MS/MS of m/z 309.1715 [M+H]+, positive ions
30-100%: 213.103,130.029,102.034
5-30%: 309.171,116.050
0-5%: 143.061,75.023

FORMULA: C18H20N4O
PRECURSOR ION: C18H21N4O+
FRAGMENTS: 213.103 C13H13N2O+; 130.029 C8H4NO+; 102.034 C7H4N+
RDBE: 11
GROUPS: amide; nitrile; benzene ring; pyrrolidine; pyrazole
SMILES: Cc1cc(C)n(CC2CCCN2C(=O)c2cccc(C#N)c2)n1
INSTRUMENT: Bruker timsTOF Pro 2
COLLISION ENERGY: stepped 20/40/60 eV
CCS: 179.3
